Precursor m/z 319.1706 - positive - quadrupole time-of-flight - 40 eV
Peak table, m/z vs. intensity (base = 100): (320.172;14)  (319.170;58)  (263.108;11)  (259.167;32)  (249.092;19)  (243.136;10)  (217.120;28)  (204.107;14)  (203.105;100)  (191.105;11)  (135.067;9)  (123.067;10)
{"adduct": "[M+H]+", "formula": "C15H22N6S", "smiles": "c1c(N2CCSC(C(C)C)C2)ncnc1-n1nc(C)cc1N"}
